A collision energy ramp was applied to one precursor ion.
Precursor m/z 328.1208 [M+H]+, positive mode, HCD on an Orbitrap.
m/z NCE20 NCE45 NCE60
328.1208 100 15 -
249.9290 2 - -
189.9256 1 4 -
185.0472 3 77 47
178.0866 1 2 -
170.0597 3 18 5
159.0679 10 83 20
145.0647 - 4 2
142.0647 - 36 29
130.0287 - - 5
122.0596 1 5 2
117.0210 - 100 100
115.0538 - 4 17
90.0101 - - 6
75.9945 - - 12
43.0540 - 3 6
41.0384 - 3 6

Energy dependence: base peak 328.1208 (C18H19ClN3O+) at low CE -> 117.0210 (C4H6ClN2+) at high CE.
1. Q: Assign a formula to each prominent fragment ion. 185.0472 C8H10ClN2O+, 170.0597 C11H8NO+, 159.0679 C7H12ClN2+, 142.0647 C10H8N+, 117.0210 C4H6ClN2+
2. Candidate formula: C18H18ClN3O
3. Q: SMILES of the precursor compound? CCCc1nn(C)c(C(=O)Nc2cccc3ccccc23)c1Cl
